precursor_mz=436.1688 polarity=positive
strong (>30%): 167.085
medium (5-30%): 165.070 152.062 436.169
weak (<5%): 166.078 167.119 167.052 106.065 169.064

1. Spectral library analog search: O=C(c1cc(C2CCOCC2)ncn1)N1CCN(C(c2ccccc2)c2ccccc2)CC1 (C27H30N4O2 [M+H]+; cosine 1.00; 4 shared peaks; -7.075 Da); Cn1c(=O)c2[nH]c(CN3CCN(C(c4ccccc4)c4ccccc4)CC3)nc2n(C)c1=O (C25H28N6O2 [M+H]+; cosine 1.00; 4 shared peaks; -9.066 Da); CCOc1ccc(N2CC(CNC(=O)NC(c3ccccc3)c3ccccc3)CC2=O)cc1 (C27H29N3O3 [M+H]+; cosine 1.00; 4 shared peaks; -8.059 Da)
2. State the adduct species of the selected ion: [M+H]+
3. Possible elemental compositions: C24H25N3O3S (-0.3 ppm), C16H33Cl2FN3O3P (-1.2 ppm), C11H30ClN9O3S2 (+3.1 ppm); 91 CHNOPSFCl formulas within 5 ppm
4. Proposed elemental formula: C24H25N3O3S
5. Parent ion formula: C24H26N3O3S+
6. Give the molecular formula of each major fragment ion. 167.085 C13H11+, 166.078 C13H10+, 165.070 C13H9+
7. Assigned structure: c1(C(NC(=O)Nc2cc(N3CCCS3(=O)=O)ccc2C)c2ccccc2)ccccc1
8. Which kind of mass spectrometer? Orbitrap ID-X
9. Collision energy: stepped or merged NCE 20/30/60
